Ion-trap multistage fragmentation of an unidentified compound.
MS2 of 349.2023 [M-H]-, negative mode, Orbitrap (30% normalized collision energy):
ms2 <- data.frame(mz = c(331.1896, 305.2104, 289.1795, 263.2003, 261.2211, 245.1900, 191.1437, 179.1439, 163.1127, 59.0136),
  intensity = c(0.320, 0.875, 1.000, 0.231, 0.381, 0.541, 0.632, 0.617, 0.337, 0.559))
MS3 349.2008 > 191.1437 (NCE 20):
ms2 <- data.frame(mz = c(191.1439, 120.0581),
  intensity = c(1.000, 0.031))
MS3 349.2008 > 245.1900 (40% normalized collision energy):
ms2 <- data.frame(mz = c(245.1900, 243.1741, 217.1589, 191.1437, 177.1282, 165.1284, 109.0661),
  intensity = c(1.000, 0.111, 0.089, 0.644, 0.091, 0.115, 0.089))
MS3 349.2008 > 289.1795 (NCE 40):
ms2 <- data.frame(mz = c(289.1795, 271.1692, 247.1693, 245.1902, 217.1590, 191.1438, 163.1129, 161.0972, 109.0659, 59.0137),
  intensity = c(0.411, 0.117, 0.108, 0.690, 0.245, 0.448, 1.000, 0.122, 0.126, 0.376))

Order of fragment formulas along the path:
C20H29O5- -(C7H10O4)-> C13H19O-
C20H29O5- -(C3H4O4)-> C17H25O-
C20H29O5- -(C2H4O2)-> C18H25O3-
1. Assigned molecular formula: C20H30O5
2. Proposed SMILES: CCC=CCC1C(=O)C=CC1(CCCCCCCC(=O)O)OC(C)=O
